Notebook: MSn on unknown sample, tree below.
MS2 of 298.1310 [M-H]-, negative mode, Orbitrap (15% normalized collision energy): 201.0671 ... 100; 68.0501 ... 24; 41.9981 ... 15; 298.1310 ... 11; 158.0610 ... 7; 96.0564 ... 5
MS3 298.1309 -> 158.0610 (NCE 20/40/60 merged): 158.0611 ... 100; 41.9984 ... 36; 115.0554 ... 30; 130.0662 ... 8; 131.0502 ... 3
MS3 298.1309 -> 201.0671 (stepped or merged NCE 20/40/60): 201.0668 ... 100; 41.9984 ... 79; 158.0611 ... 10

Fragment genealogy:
C15H16N5O2- -(C5H8N4O)-> C10H8NO-
C15H16N5O2- -(C4H7N3)-> C11H9N2O2-
Question: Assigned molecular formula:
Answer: C15H17N5O2
Question: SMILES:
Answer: CCn1nncc1C(=O)N1Cc2ccccc2CC1C(N)=O
